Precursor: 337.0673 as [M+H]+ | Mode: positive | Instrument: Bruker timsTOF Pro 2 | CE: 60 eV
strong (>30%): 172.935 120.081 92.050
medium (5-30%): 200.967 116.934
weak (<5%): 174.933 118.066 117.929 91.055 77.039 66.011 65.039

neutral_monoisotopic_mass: 336.0586
What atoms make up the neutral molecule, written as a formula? C14H17BrN4O
Write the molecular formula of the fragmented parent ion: C14H18BrN4O+
Major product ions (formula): 172.935 C4H2BrN2O+, 120.081 C8H10N+, 92.050 C6H6N+
Can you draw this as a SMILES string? CCn1cc(Br)c(C(=O)NCCc2ncccc2C)n1
